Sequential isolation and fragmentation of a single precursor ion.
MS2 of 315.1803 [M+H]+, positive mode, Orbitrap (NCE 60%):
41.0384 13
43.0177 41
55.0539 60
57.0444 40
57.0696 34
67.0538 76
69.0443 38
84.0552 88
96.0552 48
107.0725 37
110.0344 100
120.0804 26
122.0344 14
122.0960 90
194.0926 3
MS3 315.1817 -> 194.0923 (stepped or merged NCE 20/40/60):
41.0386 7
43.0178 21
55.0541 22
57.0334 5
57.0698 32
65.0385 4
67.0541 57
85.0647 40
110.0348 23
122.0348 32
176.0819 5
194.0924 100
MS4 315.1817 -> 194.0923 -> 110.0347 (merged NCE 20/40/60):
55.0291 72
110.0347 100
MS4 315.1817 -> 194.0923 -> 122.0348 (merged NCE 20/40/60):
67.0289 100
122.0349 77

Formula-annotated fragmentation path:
C17H23N4O2+ -(C8H11N)-> C9H12N3O2+ -(C5H8O)-> C4H4N3O+
C17H23N4O2+ -(C8H11N)-> C9H12N3O2+ -(C4H8O)-> C5H4N3O+
formula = C17H22N4O2
smiles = n1(C2CCOCC2)cc(NC(=O)Nc2ccc(C)c(C)c2)cn1
